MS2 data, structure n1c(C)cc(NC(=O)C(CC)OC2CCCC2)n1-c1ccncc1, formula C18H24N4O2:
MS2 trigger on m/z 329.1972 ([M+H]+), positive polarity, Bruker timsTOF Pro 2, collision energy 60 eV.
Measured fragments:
(79.0420,46) (80.0497,21)
(93.0454,100) (94.0529,38)
(95.0612,29) (105.0453,29)
(107.0612,34) (108.0815,29)
(118.0548,31) (119.0615,32)
(120.0573,40) (130.0659,19)
(133.0722,22) (134.0722,60)
(158.0728,35) (159.0784,25)
(171.0671,45) (175.0986,25)
(215.1300,50)
